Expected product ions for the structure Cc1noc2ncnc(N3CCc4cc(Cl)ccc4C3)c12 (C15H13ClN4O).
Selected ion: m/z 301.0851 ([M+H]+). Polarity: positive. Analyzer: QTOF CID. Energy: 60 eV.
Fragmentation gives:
107.0248 = 0.19
114.0472 = 0.17
115.0551 = 1.00
116.0626 = 0.70
149.0166 = 0.96
153.0579 = 0.21
164.0270 = 0.35
235.0751 = 0.17
